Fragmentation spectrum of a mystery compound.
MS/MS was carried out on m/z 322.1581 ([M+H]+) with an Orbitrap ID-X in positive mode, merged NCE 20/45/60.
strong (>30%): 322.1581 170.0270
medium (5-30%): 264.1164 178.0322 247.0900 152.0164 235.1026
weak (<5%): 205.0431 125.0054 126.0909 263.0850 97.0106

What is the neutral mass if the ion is [M+H]+? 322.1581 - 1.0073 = 321.1508 Da.
Q: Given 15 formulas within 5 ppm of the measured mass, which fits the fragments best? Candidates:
C15H25ClFNO3 +0.4 ppm, 35%
C16H23N3O2S -0.9 ppm, 97%
C10H22F3N3O5 -1.0 ppm, 50%
C9H20FN9OS +3.9 ppm, 54%
The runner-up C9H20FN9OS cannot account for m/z 263.0850, which C16H23N3O2S explains as C13H15N2O2S+.
best_formula=C16H23N3O2S ppm_error=-0.9 rdbe=7
The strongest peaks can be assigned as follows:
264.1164 C13H18N3OS+, loss of C3H6O
263.0850 C13H15N2O2S+, loss of C3H9N
247.0900 C13H15N2OS+, loss of C3H9NO
205.0431 C10H9N2OS+, loss of C6H15NO
Spectrum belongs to 3-amino-6,6-dimethyl-2-pentyl-3,5,6,8-tetrahydro-4H-pyrano[4',3':4,5]thieno[2,3-d]pyrimidin-4-one (C16H23N3O2S); structure given as CCCCCc1nc2sc3c(c2c(=O)n1N)CC(C)(C)OC3.
